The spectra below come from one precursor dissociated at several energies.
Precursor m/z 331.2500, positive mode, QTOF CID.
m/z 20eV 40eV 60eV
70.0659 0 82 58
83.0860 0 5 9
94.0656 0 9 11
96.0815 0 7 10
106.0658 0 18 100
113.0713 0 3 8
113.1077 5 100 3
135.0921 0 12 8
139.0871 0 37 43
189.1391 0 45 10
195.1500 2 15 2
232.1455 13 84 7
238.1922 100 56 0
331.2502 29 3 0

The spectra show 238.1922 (C13H24N3O+) as the strongest signal at low energy, with 106.0658 (C7H8N+) taking its place at high energy.
1. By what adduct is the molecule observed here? [M+H]+
2. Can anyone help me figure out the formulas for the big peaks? 238.1922 C13H24N3O+, 232.1455 C13H18N3O+, 195.1500 C11H19N2O+, 189.1391 C12H17N2+, 139.0871 C7H11N2O+, 135.0921 C8H11N2+, 113.1077 C6H13N2+, 106.0658 C7H8N+
3. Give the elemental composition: C19H30N4O
4. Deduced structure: O=C(NC1CCCCC1)NC1CCN(CCc2ccncc2)CC1
